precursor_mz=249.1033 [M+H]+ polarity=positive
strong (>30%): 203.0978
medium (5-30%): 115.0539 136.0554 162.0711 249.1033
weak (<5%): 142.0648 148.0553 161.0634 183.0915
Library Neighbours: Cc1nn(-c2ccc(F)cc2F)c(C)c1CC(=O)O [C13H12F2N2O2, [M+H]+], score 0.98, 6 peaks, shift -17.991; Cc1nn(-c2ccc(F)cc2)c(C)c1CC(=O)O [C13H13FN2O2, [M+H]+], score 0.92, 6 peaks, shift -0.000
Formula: C13H13FN2O2
Name: 2-[1-(2-fluorophenyl)-3,5-dimethyl-1H-pyrazol-4-yl]acetic acid
Smiles: Cc1nn(-c2ccccc2F)c(C)c1CC(=O)O
Instrument: Orbitrap ID-X
Collision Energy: NCE 45
